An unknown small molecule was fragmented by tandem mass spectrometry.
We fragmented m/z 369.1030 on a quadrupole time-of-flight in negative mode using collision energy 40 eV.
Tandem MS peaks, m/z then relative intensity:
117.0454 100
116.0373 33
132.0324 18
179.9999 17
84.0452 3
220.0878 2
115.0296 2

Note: [M-H]- assumed; M = 369.1030 + 1.0073 = 370.1103 Da.
Formula: C18H18N4O3S, +0.9 ppm, RDBE 12 (one of 124 candidates at 10 ppm).
Product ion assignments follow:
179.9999 C7H4N2O2S-, loss of C11H13N2O
117.0454 C7H5N2-, loss of C11H12N2O3S
84.0452 C4H6NO-, loss of C14H11N3O2S
Taken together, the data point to N-{4-[(2-oxopyrrolidin-1-yl)methyl]phenyl}-1H-pyrrolo[2,3-b]pyridine-3-sulfonamide (C18H18N4O3S; O=C1CCCN1Cc1ccc(NS(=O)(=O)c2c[nH]c3ncccc23)cc1).
